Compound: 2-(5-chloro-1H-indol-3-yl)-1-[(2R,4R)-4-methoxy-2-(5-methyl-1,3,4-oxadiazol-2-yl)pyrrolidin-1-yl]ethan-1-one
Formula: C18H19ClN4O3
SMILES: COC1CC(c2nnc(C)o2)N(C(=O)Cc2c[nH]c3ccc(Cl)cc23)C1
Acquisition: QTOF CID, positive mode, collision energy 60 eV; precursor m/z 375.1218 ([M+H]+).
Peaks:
strong (>30%): 68.050 [C4H6N+] 100.077 [C5H10NO+] 164.027 [C9H7ClN+]
medium (5-30%): 85.040 [C3H5N2O+] 101.040 [C8H5+] 128.050 [C9H6N+] 129.058 [C9H7N+]
weak (<5%): 102.047 157.053
Collision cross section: 176.4
